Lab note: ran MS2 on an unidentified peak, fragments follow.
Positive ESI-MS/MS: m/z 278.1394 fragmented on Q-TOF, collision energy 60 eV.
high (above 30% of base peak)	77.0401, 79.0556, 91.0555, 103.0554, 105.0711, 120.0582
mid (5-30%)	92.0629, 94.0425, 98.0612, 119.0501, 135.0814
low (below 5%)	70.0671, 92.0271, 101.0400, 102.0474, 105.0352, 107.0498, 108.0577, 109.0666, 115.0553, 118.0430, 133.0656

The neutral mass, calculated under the [M+H]+ assumption, is 278.1394 - 1.0073 = 277.1321 Da.
Elemental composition C15H19NO4 (+2.6 ppm, RDBE 7), picked from 16 formulas within 10 ppm.
Proposed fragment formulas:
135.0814 C9H11O+, loss of C6H9NO3
120.0582 C8H8O+, loss of C7H12NO3
119.0501 C8H7O+, loss of C7H13NO3
105.0711 C8H9+, loss of C7H11NO4
103.0554 C8H7+, loss of C7H13NO4
92.0629 C7H8+, loss of C8H12NO4
91.0555 C7H7+, loss of C8H13NO4; benzyl/tropylium
79.0556 C6H7+, loss of C9H13NO4
77.0401 C6H5+, loss of C9H15NO4; phenyl
Record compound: 1-[2-(3-methoxyphenyl)propanoyl]pyrrolidine-3-carboxylic acid [C15H19NO4] COc1cccc(C(C)C(=O)N2CCC(C(=O)O)C2)c1
